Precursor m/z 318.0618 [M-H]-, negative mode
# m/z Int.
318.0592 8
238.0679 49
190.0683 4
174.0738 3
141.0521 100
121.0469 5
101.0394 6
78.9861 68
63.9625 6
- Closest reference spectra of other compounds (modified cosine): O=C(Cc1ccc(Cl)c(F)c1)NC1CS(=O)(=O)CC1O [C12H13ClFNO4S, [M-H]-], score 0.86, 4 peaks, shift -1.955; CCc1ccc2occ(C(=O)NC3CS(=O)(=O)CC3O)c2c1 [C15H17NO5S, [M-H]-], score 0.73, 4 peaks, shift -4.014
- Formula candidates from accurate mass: C13H15F2NO4S (+0.3 ppm), C17H7F2N5 (+6.7 ppm), C13H18FNO3S2 (-6.7 ppm), C10H17Cl2F2N3O2 (+7.8 ppm), C8H13ClF3N5O3 (+10.0 ppm); 65 CHNOPSFCl formulas within 10 ppm
- Molecular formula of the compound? C13H15F2NO4S
- Ion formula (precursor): C13H14F2NO4S-
- Annotated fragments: 238.0679 C12H10F2NO2-; 141.0521 C8H7F2-; 101.0394 C8H5-; 78.9861 CH3O2S-; 63.9625 O2S-
- Detected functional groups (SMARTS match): amide, sulfone, alcohol, benzene ring, aryl fluoride
- Structure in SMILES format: Cc1cc(F)c(CC(=O)NC2CS(=O)(=O)CC2O)cc1F
- Which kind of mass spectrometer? Bruker timsTOF Pro 2
- CE: stepped 20/40/60 eV
- Collision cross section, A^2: 180.2
